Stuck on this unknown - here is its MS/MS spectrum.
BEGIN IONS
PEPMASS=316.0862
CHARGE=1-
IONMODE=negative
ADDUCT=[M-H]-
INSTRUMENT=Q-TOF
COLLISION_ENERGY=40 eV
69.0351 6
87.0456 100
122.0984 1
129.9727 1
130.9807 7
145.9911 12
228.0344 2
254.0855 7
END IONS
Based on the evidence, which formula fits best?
C13H19NO6S
Suggested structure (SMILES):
CC(C)(C(=O)O)C1(O)CCN(S(=O)(=O)c2ccoc2)CC1
